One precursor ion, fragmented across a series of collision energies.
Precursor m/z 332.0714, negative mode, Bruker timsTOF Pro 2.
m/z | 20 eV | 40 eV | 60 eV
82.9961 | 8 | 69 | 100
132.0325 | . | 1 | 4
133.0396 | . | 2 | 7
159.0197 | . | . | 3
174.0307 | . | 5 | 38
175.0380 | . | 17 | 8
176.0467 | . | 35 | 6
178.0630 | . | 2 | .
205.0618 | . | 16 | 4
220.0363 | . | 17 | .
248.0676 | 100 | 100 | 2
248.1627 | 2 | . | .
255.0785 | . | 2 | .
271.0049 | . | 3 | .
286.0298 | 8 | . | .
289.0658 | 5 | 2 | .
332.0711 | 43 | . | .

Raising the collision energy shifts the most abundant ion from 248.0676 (C11H10N3O4-) to 82.9961 (C4H3S-).
adduct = [M-H]-
fragments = 248.0676 C11H10N3O4-, 220.0363 C9H6N3O4-, 205.0618 C10H9N2O3-, 176.0467 C8H6N3O2-, 174.0307 C8H4N3O2-, 82.9961 C4H3S-
formula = C15H15N3O4S
name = ethyl 7-methyl-2,4-dioxo-5-(thiophen-2-yl)-1H,2H,3H,4H,5H,8H-pyrido[2,3-d]pyrimidine-6-carboxylate
smiles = c1csc(C2C(C(=O)OCC)=C(C)Nc3[nH]c(=O)[nH]c(=O)c32)c1
